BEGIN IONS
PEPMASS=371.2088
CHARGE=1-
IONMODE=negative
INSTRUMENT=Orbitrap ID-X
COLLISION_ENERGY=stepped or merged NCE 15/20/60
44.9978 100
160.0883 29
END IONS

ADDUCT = [M+HCOO]-
FORMULA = C19H26N4O
GROUPS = alcohol; secondary amine; aniline nitrogen; benzene ring; imidazole
SMILES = OC1CC(Cn2ccnc2)CC1NCc1cccc2c1NCCC2
